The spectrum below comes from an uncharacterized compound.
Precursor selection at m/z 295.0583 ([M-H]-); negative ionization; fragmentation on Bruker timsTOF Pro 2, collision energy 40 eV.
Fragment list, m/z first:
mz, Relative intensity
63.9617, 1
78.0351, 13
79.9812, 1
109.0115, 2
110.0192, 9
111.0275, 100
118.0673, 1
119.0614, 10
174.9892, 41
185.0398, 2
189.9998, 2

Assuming [M-H]-, subtracting the adduct gives 295.0583 + 1.0073 = 296.0656 Da for the neutral.
Accurate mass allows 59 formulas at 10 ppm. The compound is C13H16N2O2S2 (+0.9 ppm, 7 rings plus double bonds).
Taking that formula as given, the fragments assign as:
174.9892 C6H7O2S2-, loss of C7H8N2
119.0614 C7H7N2-, loss of C6H8O2S2
111.0275 C6H7S-, loss of C7H8N2O2S
110.0192 C6H6S-, loss of C7H9N2O2S
78.0351 C5H4N-, loss of C8H11NO2S2
Interpreted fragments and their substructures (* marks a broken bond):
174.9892 *S(=O)(=O)c1cc(C)sc1C
119.0614 *NC(C)c1cccnc1
111.0275 *c1cc(C)sc1C
110.0192 *c1cc(C)sc1C
Structure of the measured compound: 2,5-dimethyl-N-[1-(pyridin-3-yl)ethyl]thiophene-3-sulfonamide, C13H16N2O2S2, Cc1cc(S(=O)(=O)NC(C)c2cccnc2)c(C)s1.
